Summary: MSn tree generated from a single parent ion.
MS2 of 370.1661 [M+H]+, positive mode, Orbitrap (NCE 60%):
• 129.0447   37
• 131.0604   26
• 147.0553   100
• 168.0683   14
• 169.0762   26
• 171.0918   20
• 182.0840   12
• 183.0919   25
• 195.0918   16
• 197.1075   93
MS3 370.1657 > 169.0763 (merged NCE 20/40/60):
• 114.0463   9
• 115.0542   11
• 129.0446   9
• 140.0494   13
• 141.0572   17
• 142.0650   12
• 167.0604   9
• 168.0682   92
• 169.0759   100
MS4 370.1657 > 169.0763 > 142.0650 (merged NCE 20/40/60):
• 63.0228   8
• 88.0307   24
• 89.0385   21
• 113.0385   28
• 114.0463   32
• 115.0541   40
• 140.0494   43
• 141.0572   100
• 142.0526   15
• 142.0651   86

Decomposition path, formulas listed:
C22H20N5O+ -(C11H11N3O)-> C11H9N2+ -(CHN)-> C10H8N+
Q: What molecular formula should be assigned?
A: C22H19N5O
Q: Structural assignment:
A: O=C(c1cnc2ccccc2n1)N1CCC(c2ccc3cccnc3n2)CC1
Q: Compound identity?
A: 2-[1-(quinoxaline-2-carbonyl)piperidin-4-yl]-1,8-naphthyridine
